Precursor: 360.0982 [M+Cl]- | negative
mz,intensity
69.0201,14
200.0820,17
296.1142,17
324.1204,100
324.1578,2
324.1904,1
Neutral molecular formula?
C15H15N7O2
Top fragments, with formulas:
324.1204 C15H14N7O2-, 200.0820 C11H10N3O-, 69.0201 CHN4-
Connectivity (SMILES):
Cn1ccnc1C(=O)c1ccc(NC(=O)CCn2cnnn2)cc1
Which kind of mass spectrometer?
Orbitrap ID-X
CE:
NCE 20%
